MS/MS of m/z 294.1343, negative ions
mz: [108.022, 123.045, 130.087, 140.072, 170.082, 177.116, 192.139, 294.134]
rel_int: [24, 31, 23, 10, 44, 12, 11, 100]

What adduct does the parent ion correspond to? [M-H]-
Monoisotopic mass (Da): 295.1420
Formula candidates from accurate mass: C15H21NO5 (-1.3 ppm), C11H17F4N5 (-1.5 ppm), C16H25NS2 (-4.3 ppm), C11H17N7O3 (+7.8 ppm), C13H26FNOS2 (-8.2 ppm); 20 CHNOPSFCl formulas within 10 ppm
State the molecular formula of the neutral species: C15H21NO5
Which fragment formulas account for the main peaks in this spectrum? 170.082 C8H12NO3-, 123.045 C7H7O2-, 108.022 C6H4O2-
Can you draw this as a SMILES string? COc1ccc(OCC(=O)NC(CC(C)C)C(=O)O)cc1
Assigned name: 2-[2-(4-methoxyphenoxy)acetamido]-4-methylpentanoic acid
Which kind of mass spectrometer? Bruker timsTOF Pro 2
Collision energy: 20 eV
CCS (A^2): 176.0
